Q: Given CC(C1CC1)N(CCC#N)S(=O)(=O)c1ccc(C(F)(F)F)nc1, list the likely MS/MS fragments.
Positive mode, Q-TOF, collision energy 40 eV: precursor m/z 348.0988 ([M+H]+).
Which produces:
big peaks, 30-100% | 239.0103 [C7H6F3N2O2S+], 147.0293, 146.0218 [C6H3F3N+]
mid-size peaks, 5-30% | 280.0366 [C9H9F3N3O2S+], 260.0304 [C9H8F2N3O2S+], 227.0101, 211.9990 [C6H5F3NO2S+], 209.9839 [C6H3F3NO2S+], 196.0690
small peaks, 0-5% | 219.0038 [C7H5F2N2O2S+], 164.0323, 155.0418, 144.0256, 126.0151 [C6H2F2N+]
Ion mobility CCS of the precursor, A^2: 168.1
